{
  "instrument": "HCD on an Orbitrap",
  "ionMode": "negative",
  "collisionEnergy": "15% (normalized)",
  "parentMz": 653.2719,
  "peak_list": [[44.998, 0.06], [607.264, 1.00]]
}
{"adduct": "[M+HCOO]-", "formula": "C33H40N2O9", "fragments": "607.264 C33H39N2O9-, 44.998 CHO2-", "name": "reserpine", "smiles": "COC(=O)C1C2CC3c4[nH]c5cc(OC)ccc5c4CCN3CC2CC(OC(=O)c2cc(OC)c(OC)c(OC)c2)C1OC"}
